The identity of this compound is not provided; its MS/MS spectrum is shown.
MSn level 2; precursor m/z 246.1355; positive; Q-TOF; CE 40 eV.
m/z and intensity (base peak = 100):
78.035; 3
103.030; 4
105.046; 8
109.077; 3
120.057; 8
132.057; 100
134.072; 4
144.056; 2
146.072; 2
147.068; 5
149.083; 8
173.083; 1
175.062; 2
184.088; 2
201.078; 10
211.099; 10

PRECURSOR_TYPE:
[M+H]+
Determine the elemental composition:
C12H15N5O
Identified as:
1-amino-N-({3H-imidazo[4,5-b]pyridin-2-yl}methyl)cyclobutane-1-carboxamide
Canonical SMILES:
C1CCC1(N)C(=O)NCc1nc2cccnc2[nH]1
